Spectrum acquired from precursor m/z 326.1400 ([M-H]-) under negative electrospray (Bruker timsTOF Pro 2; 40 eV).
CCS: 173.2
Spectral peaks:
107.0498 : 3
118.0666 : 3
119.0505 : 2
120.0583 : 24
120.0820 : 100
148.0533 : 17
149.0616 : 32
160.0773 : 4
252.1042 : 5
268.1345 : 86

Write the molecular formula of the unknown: C19H21NO4. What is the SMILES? Cc1ccc(N(C)C(=O)c2cc(C)c(OCC(=O)O)c(C)c2)cc1.
